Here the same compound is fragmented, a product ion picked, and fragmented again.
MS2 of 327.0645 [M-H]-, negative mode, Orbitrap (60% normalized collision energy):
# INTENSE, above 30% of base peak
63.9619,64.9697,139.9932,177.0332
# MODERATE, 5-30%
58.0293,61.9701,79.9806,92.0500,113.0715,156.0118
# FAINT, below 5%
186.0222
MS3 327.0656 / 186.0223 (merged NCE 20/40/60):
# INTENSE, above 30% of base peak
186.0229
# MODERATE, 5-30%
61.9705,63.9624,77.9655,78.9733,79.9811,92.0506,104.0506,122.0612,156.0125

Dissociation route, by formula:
C13H15N2O6S-, minus C6H7NO3 gives C7H8NO3S-
Question: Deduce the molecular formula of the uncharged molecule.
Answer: C13H16N2O6S
Question: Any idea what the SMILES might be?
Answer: COc1ccc(S(=O)(=O)NC2CC(=O)N(C)C2)cc1C(=O)O
